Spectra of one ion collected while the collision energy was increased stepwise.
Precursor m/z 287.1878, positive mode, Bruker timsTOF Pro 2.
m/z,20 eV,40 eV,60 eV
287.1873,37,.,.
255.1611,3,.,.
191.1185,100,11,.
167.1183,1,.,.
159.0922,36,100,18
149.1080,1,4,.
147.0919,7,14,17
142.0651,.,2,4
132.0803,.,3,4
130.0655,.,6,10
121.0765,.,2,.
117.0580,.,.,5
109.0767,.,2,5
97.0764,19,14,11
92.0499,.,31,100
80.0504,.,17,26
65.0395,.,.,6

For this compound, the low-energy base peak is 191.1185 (C11H15N2O+) and the high-energy base peak is 92.0499 (C6H6N+).
What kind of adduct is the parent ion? [M+H]+. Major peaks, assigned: 191.1185 C11H15N2O+, 159.0922 C10H11N2+, 147.0919 C9H11N2+, 97.0764 C5H9N2+, 92.0499 C6H6N+, 80.0504 C5H6N+. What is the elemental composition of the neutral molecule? C16H22N4O. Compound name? 2-{[(2S,4R)-2-(4,5-dimethyl-1H-imidazol-2-yl)-4-methoxypyrrolidin-1-yl]methyl}pyridine. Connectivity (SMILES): COC1CC(c2nc(C)c(C)[nH]2)N(Cc2ccccn2)C1.
